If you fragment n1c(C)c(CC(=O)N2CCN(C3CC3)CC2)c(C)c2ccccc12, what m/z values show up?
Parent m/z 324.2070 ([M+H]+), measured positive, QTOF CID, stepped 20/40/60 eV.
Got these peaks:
127.123:2.8,
128.062:2.7,
142.066:2.9,
154.066:3.2,
155.073:3.3,
156.081:3.7,
157.089:6.4,
168.081:3.0,
170.097:69.7,
172.112:10.7,
182.096:2.4,
183.068:2.1,
198.092:44.8,
306.197:5.3,
324.207:100.0
Collision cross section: 184.9
